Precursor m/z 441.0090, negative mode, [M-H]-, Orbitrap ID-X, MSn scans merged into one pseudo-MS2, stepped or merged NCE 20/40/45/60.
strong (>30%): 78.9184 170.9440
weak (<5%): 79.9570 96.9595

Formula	C20H15BrN2O5
Fragments	78.9184 Br-
Rdbe	14
Smiles	O=C(NN=Cc1ccc(COc2ccc(Br)cc2)o1)c1ccc2c(c1)OCO2
